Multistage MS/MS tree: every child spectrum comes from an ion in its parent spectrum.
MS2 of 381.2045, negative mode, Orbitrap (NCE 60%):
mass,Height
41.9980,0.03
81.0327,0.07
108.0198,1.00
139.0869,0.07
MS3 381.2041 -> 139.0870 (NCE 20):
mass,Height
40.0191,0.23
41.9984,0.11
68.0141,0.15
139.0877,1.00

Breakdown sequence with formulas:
C20H25N6O2- -(C13H14N4O)-> C7H11N2O-
ADDUCT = [M-H]-
FORMULA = C20H26N6O2
SMILES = O=C(Nc1cnn(Cc2ccncc2)c1)C1CCCN(C(=O)N2CCCC2)C1
